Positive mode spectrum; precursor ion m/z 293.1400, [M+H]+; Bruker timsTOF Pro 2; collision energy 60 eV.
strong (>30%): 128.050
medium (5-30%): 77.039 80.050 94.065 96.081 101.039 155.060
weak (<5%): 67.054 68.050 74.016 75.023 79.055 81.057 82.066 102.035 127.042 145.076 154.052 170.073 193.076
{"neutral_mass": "292.1324", "formula": "C17H16N4O", "precursor_ion": "C17H17N4O+", "fragments": "128.050 C9H6N+; 96.081 C6H10N+; 94.065 C6H8N+; 80.050 C5H6N+; 77.039 C6H5+", "rdbe": "12", "smiles": "c1ccc2c(-c3noc(C45CCN(CC4)C5)n3)nccc2c1"}
